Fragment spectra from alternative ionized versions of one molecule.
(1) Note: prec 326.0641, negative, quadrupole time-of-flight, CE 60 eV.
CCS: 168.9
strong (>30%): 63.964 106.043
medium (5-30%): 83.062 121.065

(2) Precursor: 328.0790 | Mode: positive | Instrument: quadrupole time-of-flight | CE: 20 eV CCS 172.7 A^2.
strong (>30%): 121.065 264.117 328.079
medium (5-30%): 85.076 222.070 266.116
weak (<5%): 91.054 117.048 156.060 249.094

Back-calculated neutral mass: 327.0714 from 326.0641 as [M-H]-, 327.0717 from 328.0790 as [M+H]+.
{"formula": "C13H17N3O3S2", "fragments": "from the [M-H]- precursor, 121.065 C8H9O-, 63.964 O2S-", "smiles": "CCCNc1nnc(S(=O)(=O)Cc2cccc(OC)c2)s1"}
